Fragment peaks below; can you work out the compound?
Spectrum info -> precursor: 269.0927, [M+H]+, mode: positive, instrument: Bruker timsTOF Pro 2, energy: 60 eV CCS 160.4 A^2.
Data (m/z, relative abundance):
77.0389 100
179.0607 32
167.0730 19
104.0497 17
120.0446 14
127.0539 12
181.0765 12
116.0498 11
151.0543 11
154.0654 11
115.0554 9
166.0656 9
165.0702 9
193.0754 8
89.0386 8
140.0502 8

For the [M+H]+ case the neutral comes to 269.0927 - 1.0073 = 268.0854 Da.
Elemental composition C15H12N2O3 (+2.4 ppm, RDBE 11), picked from 29 formulas within 10 ppm.
How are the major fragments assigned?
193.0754 C13H9N2+, loss of C2H4O3
181.0765 C12H9N2+, loss of C3H4O3
179.0607 C12H7N2+, loss of C3H6O3
77.0389 C6H5+, loss of C9H8N2O3; phenyl
All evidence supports C15H12N2O3 with the connectivity Cc1ccc(-c2nn(-c3ccccc3)cc2C(=O)O)o1.
Remember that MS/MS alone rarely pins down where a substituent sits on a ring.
